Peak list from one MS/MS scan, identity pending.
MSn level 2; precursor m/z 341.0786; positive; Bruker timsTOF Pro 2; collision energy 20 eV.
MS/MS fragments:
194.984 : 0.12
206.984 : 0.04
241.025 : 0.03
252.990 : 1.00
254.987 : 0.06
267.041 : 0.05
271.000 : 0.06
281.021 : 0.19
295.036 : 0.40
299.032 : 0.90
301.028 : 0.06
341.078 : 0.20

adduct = [M+H]+
fragments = 299.032 C9H10F3N2O4S+, 295.036 C10H10F3N2O3S+, 252.990 C7H4F3N2O3S+
formula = C12H15F3N2O4S
rdbe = 5
smiles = CCOC(=O)c1nc(NC(=O)COC(C)C)sc1C(F)(F)F
